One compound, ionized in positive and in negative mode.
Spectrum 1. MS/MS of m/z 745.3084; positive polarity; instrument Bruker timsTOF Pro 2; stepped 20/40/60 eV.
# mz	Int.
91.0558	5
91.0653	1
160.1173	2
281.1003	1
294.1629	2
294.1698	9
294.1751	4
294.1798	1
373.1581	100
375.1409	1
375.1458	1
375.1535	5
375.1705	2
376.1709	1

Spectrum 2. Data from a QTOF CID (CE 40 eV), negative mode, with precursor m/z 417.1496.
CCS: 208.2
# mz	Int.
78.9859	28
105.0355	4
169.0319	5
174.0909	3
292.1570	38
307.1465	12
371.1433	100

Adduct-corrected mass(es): 372.1506 from 745.3084 as [2M+H]+; 372.1514 from 417.1496 as [M+HCOO]-.
FORMULA: C20H24N2O3S
FRAGMENTS: from the [M+HCOO]- precursor, 371.1433 C20H23N2O3S-; 174.0909 C11H12NO-; 169.0319 C8H9O2S-; 105.0355 C7H5O-; 78.9859 CH3O2S-
SMILES: CS(=O)(=O)Cc1ccc(C(=O)NC2CCN(Cc3ccccc3)C2)cc1
